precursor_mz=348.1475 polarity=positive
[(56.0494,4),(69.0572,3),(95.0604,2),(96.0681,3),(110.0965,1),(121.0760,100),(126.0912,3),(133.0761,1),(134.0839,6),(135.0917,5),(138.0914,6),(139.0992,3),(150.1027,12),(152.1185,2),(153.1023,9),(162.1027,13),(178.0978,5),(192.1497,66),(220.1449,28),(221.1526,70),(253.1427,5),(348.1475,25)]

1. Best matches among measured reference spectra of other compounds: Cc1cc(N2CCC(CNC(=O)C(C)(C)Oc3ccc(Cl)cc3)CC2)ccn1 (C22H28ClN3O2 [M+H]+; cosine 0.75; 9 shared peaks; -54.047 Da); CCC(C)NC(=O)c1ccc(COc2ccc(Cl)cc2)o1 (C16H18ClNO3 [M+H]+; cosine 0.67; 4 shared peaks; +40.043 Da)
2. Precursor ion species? [M+H]+
3. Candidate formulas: C9H24ClFN7O2P (+0.2 ppm), C11H21F4N5OS (-0.2 ppm), C10H24Cl2FN7O (-0.3 ppm), C18H22ClN3O2 (+0.5 ppm), C13H19F2N5O4 (-0.8 ppm); 31 CHNOPSFCl formulas within 5 ppm
4. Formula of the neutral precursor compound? C18H22ClN3O2
5. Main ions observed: 220.1449 C12H18N3O+; 192.1497 C11H18N3+; 121.0760 C7H9N2+
6. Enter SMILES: Cc1cnn(CC2CN(C(=O)C(C)(C)Oc3ccc(Cl)cc3)C2)c1
7. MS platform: Orbitrap ID-X
8. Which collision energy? NCE 30
